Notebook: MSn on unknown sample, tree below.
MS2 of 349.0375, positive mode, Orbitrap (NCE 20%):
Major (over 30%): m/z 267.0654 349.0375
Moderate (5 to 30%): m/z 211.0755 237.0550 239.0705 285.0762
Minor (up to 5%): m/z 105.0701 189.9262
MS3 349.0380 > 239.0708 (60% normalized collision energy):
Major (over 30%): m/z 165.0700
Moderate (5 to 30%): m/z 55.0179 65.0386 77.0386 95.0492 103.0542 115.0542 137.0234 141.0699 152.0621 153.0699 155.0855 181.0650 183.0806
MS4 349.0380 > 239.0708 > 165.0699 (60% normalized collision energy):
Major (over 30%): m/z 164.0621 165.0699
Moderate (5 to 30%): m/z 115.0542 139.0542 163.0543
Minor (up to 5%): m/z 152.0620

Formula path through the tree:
C16H13O7S+ -(CH2O4S)-> C15H11O3+
1. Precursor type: [M+H]+
2. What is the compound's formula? C16H12O7S
3. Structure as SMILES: COc1ccc(-c2coc3cc(O)ccc3c2=O)cc1S(=O)(=O)O
